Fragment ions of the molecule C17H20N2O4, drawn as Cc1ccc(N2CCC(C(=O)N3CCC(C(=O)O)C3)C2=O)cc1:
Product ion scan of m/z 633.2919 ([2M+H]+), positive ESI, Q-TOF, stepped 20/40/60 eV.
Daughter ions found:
98.0602	3	C5H8NO+
116.0712	3	C5H10NO2+
202.0867	18	C12H12NO2+
317.1505	100	C17H21N2O4+
CCS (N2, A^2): 234.7
